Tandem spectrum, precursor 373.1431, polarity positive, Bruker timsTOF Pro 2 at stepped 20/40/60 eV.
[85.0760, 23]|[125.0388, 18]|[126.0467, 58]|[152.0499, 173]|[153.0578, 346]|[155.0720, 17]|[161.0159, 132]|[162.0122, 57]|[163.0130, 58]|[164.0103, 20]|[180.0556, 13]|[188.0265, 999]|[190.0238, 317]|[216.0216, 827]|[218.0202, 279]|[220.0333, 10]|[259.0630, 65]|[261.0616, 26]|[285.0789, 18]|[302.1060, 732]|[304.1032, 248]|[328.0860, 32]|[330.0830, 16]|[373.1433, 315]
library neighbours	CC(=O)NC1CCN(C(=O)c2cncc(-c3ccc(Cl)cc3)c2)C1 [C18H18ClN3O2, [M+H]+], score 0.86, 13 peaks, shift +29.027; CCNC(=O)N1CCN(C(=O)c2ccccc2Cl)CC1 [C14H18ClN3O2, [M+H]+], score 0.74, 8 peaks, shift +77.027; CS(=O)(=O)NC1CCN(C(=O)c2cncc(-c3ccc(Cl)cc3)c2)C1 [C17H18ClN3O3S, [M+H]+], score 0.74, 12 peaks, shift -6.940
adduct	[M+H]+
formula	C19H21ClN4O2
precursor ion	C19H22ClN4O2+
neutral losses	C2H7N (dimethylamine or ethylamine) to 328.0860
smiles	CCNC(=O)N1CCN(C(=O)c2cncc(-c3ccc(Cl)cc3)c2)CC1
